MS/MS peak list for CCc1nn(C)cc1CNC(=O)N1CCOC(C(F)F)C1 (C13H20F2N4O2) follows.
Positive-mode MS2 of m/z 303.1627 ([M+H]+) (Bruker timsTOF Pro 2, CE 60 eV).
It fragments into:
- Strong (above 30% of base peak): 123.0922 95.0611 109.0766
- Medium (5-30%): 166.0980 111.0923 108.0688 83.0612 74.0045 82.0661 80.0503 138.0675 81.0583
- Weak (below 5%): 68.0501 97.0762 81.0460 107.0611
